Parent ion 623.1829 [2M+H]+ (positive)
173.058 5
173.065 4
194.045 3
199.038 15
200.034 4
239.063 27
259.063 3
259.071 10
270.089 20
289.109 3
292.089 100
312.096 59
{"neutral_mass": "311.0882", "formula": "C14H12F3N3O2", "precursor_ion": "C28H25F6N6O4+", "fragments": "292.089 C14H12F2N3O2+", "smiles": "N#CCCN1C(=O)CC(c2ccc(C(F)(F)F)cc2)NC1=O", "instrument": "Bruker timsTOF Pro 2", "collision_energy": "20/40/60 eV combined", "ccs": "222.8"}
